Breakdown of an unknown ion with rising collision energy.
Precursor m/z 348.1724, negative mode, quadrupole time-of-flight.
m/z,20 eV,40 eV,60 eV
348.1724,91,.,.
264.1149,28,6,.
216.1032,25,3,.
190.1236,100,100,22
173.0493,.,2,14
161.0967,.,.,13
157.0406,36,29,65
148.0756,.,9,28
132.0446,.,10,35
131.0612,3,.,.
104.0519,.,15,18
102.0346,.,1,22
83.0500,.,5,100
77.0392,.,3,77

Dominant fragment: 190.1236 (C12H16NO-) at low energy, 83.0500 (C5H7O-) at high energy.
Determine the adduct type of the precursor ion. [M-H]-. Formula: C21H23N3O2. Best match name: N-({[4-(cyanomethyl)phenyl]carbamoyl}(phenyl)methyl)-3-methylbutanamide. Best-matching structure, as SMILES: CC(C)CC(=O)NC(C(=O)Nc1ccc(CC#N)cc1)c1ccccc1.
